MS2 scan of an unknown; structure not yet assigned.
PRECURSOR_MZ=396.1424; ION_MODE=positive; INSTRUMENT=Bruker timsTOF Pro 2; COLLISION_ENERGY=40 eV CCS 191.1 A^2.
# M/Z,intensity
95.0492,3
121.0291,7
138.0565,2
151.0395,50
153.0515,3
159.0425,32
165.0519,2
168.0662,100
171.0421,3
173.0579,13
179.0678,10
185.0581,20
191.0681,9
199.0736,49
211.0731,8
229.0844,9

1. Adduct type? [M+H]+
2. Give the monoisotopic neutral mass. 395.1344
3. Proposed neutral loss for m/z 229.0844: C8H9NO3
4. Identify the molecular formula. C20H20F3NO4
5. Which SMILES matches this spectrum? O=C(NC1(c2cccc(C(F)(F)F)c2)CCOCC1)c1occ2c1CCOC2
